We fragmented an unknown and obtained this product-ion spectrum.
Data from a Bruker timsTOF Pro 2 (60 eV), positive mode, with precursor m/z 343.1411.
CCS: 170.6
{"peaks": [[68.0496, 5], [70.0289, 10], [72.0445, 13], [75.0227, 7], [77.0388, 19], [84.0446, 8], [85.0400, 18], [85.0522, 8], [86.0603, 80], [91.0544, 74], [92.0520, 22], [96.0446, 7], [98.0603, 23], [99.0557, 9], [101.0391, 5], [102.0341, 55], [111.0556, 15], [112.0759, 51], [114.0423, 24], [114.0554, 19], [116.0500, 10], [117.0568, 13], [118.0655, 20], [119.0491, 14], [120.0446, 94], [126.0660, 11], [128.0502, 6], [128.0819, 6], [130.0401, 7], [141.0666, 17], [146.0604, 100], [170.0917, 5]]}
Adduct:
[M+H]+
Based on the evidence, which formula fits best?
C17H18N4O4
Name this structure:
2-({1-[2-(5-methyl-1,3,4-oxadiazol-2-yl)morpholin-4-yl]-1-oxopropan-2-yl}oxy)benzonitrile
SMILES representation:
Cc1nnc(C2CN(C(=O)C(C)Oc3ccccc3C#N)CCO2)o1
